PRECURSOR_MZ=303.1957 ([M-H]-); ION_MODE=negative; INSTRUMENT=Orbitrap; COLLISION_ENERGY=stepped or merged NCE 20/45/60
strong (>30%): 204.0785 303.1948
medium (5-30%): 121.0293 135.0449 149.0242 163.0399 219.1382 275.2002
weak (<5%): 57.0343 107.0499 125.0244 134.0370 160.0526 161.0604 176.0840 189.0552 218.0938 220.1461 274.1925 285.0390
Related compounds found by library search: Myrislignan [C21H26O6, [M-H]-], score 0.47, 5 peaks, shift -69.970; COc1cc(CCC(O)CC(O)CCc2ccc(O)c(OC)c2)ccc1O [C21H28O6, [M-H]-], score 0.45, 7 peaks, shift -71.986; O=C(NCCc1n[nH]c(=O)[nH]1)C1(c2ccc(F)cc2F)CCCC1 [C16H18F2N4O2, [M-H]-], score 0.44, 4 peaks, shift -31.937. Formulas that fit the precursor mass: C13H29N4O2P (+0.5 ppm), C17H30F2S (-2.1 ppm), C12H25FN6O2 (+2.2 ppm), C19H28O3 (-2.9 ppm); 5 CHNOPSFCl formulas within 5 ppm. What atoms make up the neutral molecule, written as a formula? C19H28O3. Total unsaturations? 6. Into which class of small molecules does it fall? Lipids and lipid-like molecules > Prenol lipids > Quinone and hydroquinone lipids. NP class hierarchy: Polyketides; Aromatic polyketides. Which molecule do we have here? Flavoglaucin. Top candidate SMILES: CCCCCCCc1c(O)cc(CC=C(C)C)c(O)c1C=O.
